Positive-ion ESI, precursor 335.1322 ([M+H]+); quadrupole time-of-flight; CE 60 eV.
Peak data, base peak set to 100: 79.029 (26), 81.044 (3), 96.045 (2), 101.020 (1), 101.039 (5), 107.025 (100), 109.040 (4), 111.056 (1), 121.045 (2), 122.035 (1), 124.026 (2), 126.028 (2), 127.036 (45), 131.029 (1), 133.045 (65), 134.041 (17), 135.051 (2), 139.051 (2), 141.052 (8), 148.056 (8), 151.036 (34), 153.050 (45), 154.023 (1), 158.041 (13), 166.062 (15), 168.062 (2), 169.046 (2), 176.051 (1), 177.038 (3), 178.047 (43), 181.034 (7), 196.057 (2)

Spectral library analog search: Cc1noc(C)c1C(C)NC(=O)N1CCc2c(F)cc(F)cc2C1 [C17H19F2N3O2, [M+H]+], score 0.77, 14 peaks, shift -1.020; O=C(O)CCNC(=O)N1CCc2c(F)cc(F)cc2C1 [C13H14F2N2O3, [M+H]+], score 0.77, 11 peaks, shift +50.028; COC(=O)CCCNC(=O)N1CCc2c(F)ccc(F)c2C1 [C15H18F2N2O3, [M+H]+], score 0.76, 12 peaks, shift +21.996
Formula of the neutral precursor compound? C16H16F2N4O2
Structure, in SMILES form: COCc1cc(NC(=O)N2CCc3c(F)cc(F)cc3C2)ncn1
